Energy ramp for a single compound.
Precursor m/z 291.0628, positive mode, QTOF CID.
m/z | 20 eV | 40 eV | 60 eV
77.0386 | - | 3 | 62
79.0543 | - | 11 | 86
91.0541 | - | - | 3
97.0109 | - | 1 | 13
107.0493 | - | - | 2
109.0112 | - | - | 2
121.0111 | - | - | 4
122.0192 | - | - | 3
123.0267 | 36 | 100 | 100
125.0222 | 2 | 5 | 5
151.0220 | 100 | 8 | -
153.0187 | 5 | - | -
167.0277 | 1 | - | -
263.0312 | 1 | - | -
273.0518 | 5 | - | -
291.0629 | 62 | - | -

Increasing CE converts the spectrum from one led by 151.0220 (C8H7OS+) to one led by 123.0267 (C7H7S+).
{"adduct": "[M+H]+", "fragments": "151.0220 C8H7OS+; 123.0267 C7H7S+; 97.0109 C5H5S+", "formula": "C14H14N2OS2", "smiles": "O=C(Nc1nc(C2CC2)cs1)c1sccc1C1CC1"}
